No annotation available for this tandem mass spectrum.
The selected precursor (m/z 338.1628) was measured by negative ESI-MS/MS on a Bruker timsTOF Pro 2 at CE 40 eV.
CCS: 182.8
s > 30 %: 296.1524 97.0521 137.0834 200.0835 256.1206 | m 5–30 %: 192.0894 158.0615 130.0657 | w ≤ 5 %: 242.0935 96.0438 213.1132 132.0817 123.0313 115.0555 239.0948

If [M-H]- is correct, the neutral compound is 338.1628 + 1.0073 = 339.1701 Da.
My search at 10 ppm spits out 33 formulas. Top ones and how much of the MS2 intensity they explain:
C18H21N5O2 +1.6 ppm, 100%
C16H26N3O3P -3.2 ppm, 99%
C13H22ClN9 +4.1 ppm, 100%
C16H20F3N5 +8.8 ppm, 100%
No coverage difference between C18H21N5O2 and C13H22ClN9 was observed; formula = C18H21N5O2 (+1.6 ppm, RDBE 11).
Sub-formulas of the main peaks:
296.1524 C16H18N5O-, loss of ketene (C2H2O)
256.1206 C13H14N5O-, loss of C5H6O
213.1132 C12H13N4-, loss of C6H7NO2
192.0894 C8H10N5O-, loss of C10H10O
158.0615 C10H8NO-, loss of C8H12N4O
137.0834 C6H9N4-, loss of C12H11NO2
130.0657 C9H8N-, loss of C9H12N4O2
97.0521 C3H5N4-, loss of C15H15NO2
96.0438 C5H6NO-, loss of C13H14N4O
Candidate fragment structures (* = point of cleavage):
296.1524 *N1Cc2ccccc2CC1C(=O)Nc1nnc(C)n1C1CC1
256.1206 *N1Cc2ccccc2CC1C(=O)Nc1nnc(C)n1*
137.0834 *Nc1nnc(C)n1C1CC1
130.0657 *C1Cc2ccccc2CN1*
The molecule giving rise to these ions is CC(=O)N1Cc2ccccc2CC1C(=O)Nc1nnc(C)n1C1CC1 (C18H21N5O2).
Note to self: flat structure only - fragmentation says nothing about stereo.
